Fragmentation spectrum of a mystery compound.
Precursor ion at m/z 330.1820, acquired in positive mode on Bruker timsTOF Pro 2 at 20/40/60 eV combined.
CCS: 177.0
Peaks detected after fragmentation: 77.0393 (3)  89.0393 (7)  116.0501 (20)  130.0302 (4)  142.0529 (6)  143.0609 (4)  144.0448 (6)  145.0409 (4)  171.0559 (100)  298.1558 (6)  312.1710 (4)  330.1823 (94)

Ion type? [M+H]+. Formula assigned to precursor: C18H24N3O3+. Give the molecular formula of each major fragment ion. 312.1710 C18H22N3O2+, 298.1558 C17H20N3O2+, 171.0559 C10H7N2O+, 145.0409 C8H5N2O+, 142.0529 C9H6N2+. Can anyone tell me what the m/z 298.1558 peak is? C17H20N3O2+. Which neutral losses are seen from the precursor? H2O (water) to 312.1710, CH4O (methanol) to 298.1558. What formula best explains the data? C18H23N3O3. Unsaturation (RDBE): 9. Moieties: amide; methoxy; benzene ring; morpholine; pyrazole. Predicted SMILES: COCC1CN(C(=O)c2ccnn2-c2ccccc2)CC(C)(C)O1. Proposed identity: 6-(methoxymethyl)-2,2-dimethyl-4-(1-phenyl-1H-pyrazole-5-carbonyl)morpholine.
